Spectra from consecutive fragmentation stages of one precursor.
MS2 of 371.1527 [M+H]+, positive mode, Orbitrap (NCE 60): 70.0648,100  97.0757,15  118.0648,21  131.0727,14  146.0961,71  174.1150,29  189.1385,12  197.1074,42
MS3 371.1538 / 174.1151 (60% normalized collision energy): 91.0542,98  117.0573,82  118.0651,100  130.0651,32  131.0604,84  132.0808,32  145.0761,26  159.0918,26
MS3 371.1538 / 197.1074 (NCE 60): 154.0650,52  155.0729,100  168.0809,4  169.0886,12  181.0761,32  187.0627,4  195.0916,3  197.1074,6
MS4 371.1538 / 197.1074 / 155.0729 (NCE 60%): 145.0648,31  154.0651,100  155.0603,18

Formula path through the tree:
C19H23N4O2S+, minus C8H9N2O2S gives C11H14N2+
C19H23N4O2S+, minus C6H10N2O2S gives C13H13N2+, minus C2H4N gives C11H9N+
{"formula": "C19H22N4O2S", "smiles": "Cc1ccccc1N1CCN(CC2=NS(=O)(=O)c3ccccc3N2)CC1", "name": "3-{[4-(2-methylphenyl)piperazin-1-yl]methyl}-2H-1lambda6,2,4-benzothiadiazine-1,1-dione"}
